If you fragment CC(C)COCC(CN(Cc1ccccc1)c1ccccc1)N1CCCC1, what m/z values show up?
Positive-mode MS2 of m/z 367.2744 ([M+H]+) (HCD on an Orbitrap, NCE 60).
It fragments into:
peak,m/e,I(rel),label
1,110.0962,4,C7H12N+
2,91.0540,15,C7H7+
3,84.0805,100,C5H10N+
